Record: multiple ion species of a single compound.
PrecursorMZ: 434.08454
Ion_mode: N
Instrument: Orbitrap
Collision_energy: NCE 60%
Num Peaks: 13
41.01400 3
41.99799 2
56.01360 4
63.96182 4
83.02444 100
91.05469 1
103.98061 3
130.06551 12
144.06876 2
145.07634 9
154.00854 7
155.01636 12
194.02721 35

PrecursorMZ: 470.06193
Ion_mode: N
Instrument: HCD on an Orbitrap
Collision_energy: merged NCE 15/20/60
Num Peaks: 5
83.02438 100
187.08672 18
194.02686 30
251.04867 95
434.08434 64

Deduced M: 435.0918 from 434.08454 as [M-H]-; 435.0925 from 470.06193 as [M+Cl]-.
{"formula": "C19H21N3O5S2", "fragments": "from the [M-H]- precursor, 155.01636 C7H7O2S-; 103.98061 C2H2NO2S-; 83.02444 C3H3N2O-; 63.96182 O2S-", "name": "4-METHYL-N-(2-{3-[(4-METHYLBENZENESULFONYL)METHYL]-1,2,4-OXADIAZOL-5-YL}ETHYL)BENZENE-1-SULFONAMIDE", "smiles": "Cc1ccc(S(=O)(=O)Cc2noc(CCNS(=O)(=O)c3ccc(C)cc3)n2)cc1"}
